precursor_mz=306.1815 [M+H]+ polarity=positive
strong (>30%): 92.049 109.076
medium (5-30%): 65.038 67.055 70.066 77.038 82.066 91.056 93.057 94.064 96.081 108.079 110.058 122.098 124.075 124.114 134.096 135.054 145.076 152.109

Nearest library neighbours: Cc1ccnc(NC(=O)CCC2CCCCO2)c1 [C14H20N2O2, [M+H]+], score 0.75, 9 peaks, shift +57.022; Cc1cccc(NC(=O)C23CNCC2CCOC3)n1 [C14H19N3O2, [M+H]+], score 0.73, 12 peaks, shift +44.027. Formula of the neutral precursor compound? C16H23N3O3. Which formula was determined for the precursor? C16H24N3O3+. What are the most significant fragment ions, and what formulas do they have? 109.076 C6H9N2+, 92.049 C6H6N+, 65.038 C5H5+. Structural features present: carboxylic acid, amide, tertiary amine, pyridine, piperidine. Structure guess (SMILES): CCC(C(=O)O)N1CCC(C(=O)Nc2ccc(C)cn2)CC1. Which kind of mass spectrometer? Bruker timsTOF Pro 2. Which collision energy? 60 eV. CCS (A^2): 177.5.
